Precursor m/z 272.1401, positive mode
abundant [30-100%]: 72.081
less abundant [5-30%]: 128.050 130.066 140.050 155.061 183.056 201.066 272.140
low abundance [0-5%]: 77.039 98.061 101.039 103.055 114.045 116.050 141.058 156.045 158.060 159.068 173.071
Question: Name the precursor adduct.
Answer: [M+H]+
Question: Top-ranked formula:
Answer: C15H17N3O2
Question: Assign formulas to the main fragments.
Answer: 201.066 C11H9N2O2+; 183.056 C11H7N2O+; 155.061 C10H7N2+; 141.058 C10H7N+; 140.050 C10H6N+; 130.066 C9H8N+; 128.050 C9H6N+; 72.081 C4H10N+
Question: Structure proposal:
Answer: CN(C(=O)NCc1cc(=O)[nH]c2ccccc12)C1CC1
Question: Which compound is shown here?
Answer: 3-cyclopropyl-3-methyl-1-[(2-oxo-1,2-dihydroquinolin-4-yl)methyl]urea
Question: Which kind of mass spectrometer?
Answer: Bruker timsTOF Pro 2
Question: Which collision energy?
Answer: 20/40/60 eV combined
Question: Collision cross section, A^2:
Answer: 166.0
